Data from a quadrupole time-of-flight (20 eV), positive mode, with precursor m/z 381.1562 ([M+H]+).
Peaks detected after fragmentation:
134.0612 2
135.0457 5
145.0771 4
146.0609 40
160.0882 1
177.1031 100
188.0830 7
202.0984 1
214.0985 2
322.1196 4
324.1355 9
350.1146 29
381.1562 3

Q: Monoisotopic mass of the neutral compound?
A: 380.1485
Q: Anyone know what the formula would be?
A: C20H20N4O4
Q: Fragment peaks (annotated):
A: 350.1146 C19H16N3O4+; 177.1031 C10H13N2O+; 146.0609 C9H8NO+
Q: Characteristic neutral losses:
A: CH5N (methylamine) to 350.1146
Q: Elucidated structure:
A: CNC(=O)c1cc(C)ccc1NCc1noc(C2COc3ccccc3O2)n1
